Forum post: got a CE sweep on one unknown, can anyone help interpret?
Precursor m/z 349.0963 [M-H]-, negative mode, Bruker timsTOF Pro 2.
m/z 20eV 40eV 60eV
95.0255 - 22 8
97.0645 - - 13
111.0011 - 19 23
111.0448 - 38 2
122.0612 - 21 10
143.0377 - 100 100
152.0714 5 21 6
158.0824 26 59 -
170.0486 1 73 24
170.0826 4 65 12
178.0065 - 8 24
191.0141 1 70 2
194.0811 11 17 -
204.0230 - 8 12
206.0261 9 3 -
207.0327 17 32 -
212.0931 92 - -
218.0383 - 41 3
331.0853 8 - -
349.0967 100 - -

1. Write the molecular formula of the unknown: C17H19ClN2O4
2. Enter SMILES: O=C(O)CC1(NCc2cc(-c3ccc(Cl)cc3)no2)CCOCC1
